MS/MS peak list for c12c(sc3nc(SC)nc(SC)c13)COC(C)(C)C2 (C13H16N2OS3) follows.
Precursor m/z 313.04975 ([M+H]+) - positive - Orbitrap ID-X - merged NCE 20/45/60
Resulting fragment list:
313.04980 <100>
255.00766 <71>
207.00434 <18>
222.02779 <11>
191.98073 <9>
221.01991 <6>
239.98423 <5>
149.02904 <5>
175.03215 <4>
182.00893 <3>
224.96088 <3>
265.04616 <3>
